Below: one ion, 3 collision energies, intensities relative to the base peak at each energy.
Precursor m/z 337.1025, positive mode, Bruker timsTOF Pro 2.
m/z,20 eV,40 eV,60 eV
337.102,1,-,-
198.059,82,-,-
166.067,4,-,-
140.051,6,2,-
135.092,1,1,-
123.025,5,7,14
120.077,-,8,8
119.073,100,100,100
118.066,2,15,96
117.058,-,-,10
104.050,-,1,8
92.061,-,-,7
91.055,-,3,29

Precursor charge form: [M+H]+
Best-fit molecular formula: C16H17FN2O3S
Propose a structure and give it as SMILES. CC(NC(=O)c1ccccc1F)c1ccccc1NS(C)(=O)=O
